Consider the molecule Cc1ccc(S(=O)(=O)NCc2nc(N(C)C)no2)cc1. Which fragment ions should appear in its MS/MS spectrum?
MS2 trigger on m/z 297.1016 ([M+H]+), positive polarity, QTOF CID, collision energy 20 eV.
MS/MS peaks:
m/z (Th),I(rel),assignment
91.055,21,C7H7+
126.067,8,C5H8N3O+
127.062,3,C4H7N4O+
141.078,8,C5H9N4O+
142.086,100,
155.017,42,C7H7O2S+
184.042,2,C8H10NO2S+
297.102,16,C12H17N4O3S+
